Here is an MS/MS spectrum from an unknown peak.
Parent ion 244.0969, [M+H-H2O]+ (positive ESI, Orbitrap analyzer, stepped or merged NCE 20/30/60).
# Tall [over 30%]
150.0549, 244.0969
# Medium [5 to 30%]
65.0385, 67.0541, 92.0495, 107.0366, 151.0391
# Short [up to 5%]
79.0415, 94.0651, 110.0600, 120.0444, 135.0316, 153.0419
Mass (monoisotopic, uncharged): 261.1001
The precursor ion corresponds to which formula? C14H14NO3+
Write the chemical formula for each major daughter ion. 150.0549 C8H8NO2+; 107.0366 C6H5NO+; 67.0541 C5H7+
Q: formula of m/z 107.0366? C6H5NO+
Neutral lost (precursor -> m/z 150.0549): C6H6O
Give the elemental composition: C14H15NO4
Compute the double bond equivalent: 8
Structural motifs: carboxylic acid; amide; methoxy; benzene ring
Structure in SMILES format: c1c(NC(=O)C2CC=CC2)ccc(C(=O)O)c1OC
Title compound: 4-(cyclopent-3-ene-1-amido)-2-methoxybenzoic acid
